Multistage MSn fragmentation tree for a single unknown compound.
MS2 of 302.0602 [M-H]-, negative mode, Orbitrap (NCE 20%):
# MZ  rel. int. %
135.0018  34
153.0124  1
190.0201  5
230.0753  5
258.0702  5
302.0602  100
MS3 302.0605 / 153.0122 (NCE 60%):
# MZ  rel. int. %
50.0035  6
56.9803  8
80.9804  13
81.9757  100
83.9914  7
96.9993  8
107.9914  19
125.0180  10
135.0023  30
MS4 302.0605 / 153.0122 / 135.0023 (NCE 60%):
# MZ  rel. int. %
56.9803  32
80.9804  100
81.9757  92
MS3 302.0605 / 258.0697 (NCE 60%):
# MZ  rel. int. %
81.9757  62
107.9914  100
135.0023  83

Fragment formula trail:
C14H12N3O3S-, minus CO2 gives C13H12N3OS-
Question: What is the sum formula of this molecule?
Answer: C14H13N3O3S
Question: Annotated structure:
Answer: O=C(O)C1CC2CCC1N2C(=O)c1ncnc2ccsc12
